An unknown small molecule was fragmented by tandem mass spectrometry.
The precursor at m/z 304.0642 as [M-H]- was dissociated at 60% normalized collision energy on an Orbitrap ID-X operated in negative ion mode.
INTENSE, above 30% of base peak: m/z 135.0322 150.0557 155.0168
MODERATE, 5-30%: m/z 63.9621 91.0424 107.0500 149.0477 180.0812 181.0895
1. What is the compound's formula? C15H15NO4S
2. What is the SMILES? COC(=O)c1cccc(NS(=O)(=O)c2ccc(C)cc2)c1
3. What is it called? MSAB
